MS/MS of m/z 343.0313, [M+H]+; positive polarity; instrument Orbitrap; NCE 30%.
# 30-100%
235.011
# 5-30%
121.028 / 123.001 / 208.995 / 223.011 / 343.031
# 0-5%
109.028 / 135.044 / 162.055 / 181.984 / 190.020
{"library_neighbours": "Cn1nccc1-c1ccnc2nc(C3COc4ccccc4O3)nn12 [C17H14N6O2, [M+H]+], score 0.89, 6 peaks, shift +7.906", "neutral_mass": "342.0245", "candidate_formulas": "C15H10N4O2S2 (-1.4 ppm), C17H8ClF5 (+1.6 ppm), C11H10ClF3N2O5 (+2.9 ppm), C11H13ClF2N2O4S (-3.6 ppm), C16H13Cl2FO3 (+4.2 ppm); 72 CHNOPSFCl formulas within 5 ppm", "formula": "C15H10N4O2S2", "fragments": "235.011 C9H7N4S2+; 223.011 C8H7N4S2+; 208.995 C7H5N4S2+; 121.028 C7H5O2+", "smiles": "c1csc(-c2nn3c(C4COc5ccccc5O4)nnc3s2)c1"}
